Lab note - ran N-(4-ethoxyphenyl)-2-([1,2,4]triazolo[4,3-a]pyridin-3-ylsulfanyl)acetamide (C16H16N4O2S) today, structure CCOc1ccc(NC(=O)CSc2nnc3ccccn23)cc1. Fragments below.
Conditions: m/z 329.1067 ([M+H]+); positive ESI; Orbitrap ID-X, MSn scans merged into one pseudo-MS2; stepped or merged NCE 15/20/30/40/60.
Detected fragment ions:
51.023 <9>, 78.034 <28> C5H4N+, 93.045 <4>, 94.052 <5>, 95.049 <4> C6H7O+, 96.044 <100>, 107.049 <6> C7H7O+, 120.056 <7> C6H6N3+, 122.060 <20> C7H8NO+, 133.052 <6> C8H7NO+, 150.012 <67> C6H4N3S+, 150.055 <8> C8H8NO2+, 152.028 <5> C6H6N3S+, 164.028 <10> C7H6N3S+, 192.023 <82> C8H6N3OS+, 329.106 <85> C16H17N4O2S+.
